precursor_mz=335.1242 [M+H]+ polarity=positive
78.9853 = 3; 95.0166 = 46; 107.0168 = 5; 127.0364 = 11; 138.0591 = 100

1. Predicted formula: C14H20F2N2O3S
2. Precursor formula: C14H21F2N2O3S+
3. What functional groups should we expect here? sulfone, urea, benzene ring, aryl fluoride
4. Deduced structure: S(C)(=O)(=O)CCN(C)C(=O)NCC(C)c1ccc(F)c(F)c1
5. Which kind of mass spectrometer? Bruker timsTOF Pro 2
6. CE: 40 eV
7. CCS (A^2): 170.6
